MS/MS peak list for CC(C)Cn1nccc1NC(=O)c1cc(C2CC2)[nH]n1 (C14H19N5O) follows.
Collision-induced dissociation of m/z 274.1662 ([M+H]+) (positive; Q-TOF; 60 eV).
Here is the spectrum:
Dominant (above 30% of base peak)	77.0390	135.0556
Intermediate (5-30%)	80.0501	84.0562	118.0406
Minor (below 5%)	79.0183	79.0550	110.0352
Ion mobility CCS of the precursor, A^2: 169.4
